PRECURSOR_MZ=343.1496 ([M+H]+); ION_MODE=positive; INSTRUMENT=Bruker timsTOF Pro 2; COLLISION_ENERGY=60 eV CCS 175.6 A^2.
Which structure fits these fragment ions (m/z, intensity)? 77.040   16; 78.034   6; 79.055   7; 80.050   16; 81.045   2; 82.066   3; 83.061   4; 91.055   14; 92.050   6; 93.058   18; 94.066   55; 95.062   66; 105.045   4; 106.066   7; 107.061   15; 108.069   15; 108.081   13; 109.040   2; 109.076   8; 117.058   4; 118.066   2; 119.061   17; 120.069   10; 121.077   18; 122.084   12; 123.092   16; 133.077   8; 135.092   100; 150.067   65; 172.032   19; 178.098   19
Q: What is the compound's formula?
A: C14H17F3N6O
Q: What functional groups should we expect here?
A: urea; pyrazole; trifluoromethyl
Q: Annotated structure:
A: Cn1cc(NC(=O)NCc2cc(C3CC3)nn2C)c(C(F)(F)F)n1
